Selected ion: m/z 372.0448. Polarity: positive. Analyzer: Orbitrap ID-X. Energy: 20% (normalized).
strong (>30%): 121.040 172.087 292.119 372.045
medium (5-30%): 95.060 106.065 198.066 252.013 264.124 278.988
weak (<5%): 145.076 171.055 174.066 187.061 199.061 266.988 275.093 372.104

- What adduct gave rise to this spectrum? [M+H]+
- For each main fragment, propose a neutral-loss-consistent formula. 292.119 C16H14N5O+; 278.988 C10H8BrN4O+; 264.124 C15H14N5+; 198.066 C11H8N3O+; 106.065 C7H8N+
- What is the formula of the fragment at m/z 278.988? C10H8BrN4O+
- Which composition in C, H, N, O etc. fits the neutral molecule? C16H14BrN5O
- Groups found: aniline nitrogen; pyridine; aryl bromide
- Output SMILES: O=c1c(Br)c(NCCc2ccccn2)cnn1-c1ccccn1
